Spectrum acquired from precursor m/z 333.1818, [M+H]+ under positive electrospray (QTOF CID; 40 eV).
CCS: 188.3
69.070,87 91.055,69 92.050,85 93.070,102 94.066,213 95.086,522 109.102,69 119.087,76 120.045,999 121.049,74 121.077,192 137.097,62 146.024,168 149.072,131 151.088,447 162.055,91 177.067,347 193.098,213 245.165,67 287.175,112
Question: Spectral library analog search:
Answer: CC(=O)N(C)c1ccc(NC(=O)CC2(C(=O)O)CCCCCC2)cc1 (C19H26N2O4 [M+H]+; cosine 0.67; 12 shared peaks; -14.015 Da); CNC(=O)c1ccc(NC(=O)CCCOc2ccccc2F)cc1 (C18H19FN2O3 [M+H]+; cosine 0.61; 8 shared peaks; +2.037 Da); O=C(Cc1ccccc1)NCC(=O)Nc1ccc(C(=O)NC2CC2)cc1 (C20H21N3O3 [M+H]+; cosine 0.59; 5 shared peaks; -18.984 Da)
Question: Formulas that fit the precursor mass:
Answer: C11H21F5N6 (-0.8 ppm), C19H20N6 (-1.3 ppm), C18H24N2O4 (+2.8 ppm), C23H24O2 (-9.4 ppm); 35 CHNOPSFCl formulas within 10 ppm
Question: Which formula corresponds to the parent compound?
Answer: C18H24N2O4
Question: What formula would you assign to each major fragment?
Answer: 193.098 C10H13N2O2+, 177.067 C9H9N2O2+, 151.088 C8H11N2O+, 146.024 C8H4NO2+, 121.077 C7H9N2+, 120.045 C7H6NO+, 95.086 C7H11+, 94.066 C6H8N+
Question: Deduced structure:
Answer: CNC(=O)c1ccc(NC(=O)CC2(C(=O)O)CCCCCC2)cc1
